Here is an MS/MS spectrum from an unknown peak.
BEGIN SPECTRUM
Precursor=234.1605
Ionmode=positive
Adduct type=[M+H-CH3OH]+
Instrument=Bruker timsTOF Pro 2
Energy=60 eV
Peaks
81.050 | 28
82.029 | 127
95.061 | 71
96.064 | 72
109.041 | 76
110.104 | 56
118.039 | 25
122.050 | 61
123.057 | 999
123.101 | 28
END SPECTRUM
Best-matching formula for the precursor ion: C13H20N3O+. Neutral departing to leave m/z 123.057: C7H13N. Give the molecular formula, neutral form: C14H23N3O2. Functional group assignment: amide, methoxy, pyrazole, long alkyl chain. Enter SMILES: COCc1nn(C)cc1C(=O)N1CCCCCCC1.
